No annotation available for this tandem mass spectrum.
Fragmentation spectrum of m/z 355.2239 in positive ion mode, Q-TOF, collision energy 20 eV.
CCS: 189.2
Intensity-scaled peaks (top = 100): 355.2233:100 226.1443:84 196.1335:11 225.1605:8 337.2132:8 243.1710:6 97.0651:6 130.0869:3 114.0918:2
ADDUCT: [M+H]+
PRECURSOR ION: C18H31N2O5+
FRAGMENTS: 337.2132 C18H29N2O4+; 243.1710 C12H23N2O3+; 226.1443 C12H20NO3+; 225.1605 C12H21N2O2+; 196.1335 C11H18NO2+
NEUTRAL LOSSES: H2O (water) to 337.2132
FORMULA: C18H30N2O5
SMILES: O=C(NCC1(NC(=O)C2CCCCO2)CCOCC1)C1CCCCO1
